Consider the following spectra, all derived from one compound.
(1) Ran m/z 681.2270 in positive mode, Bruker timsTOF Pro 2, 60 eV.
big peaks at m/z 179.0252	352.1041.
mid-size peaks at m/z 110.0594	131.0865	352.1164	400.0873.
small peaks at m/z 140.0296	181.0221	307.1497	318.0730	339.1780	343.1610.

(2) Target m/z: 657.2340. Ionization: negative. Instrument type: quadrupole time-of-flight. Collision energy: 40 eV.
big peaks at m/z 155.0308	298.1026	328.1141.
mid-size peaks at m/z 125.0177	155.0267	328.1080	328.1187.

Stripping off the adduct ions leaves 329.1189 from 681.2270 as [2M+Na]+; 329.1206 from 657.2340 as [2M-H]-.
Q: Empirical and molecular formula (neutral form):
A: C17H19N3O2S
Q: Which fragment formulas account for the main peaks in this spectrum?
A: from the [2M-H]- precursor, 298.1026 C16H16N3OS-; 125.0177 C5H5N2S-
Q: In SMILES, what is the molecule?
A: O=C(Nc1nc2c(s1)COCC2)NC(c1ccccc1)C1CC1
